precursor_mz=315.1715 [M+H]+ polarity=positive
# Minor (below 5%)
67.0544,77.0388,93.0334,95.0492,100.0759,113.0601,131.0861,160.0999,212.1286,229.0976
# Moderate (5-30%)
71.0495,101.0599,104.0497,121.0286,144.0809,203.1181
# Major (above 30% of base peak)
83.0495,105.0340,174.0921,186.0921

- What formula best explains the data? C18H22N2O3
- Give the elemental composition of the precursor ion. C18H23N2O3+
- Anyone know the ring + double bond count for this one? 9
- Identified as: N-[2-(5-methyl-2-phenyl-1,3-oxazol-4-yl)ethyl]-2-(oxolan-2-yl)acetamide
- Compound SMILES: Cc1oc(-c2ccccc2)nc1CCNC(=O)CC1CCCO1
- Which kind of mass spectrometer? Bruker timsTOF Pro 2
- Which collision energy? 40 eV
- Collision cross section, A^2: 178.8
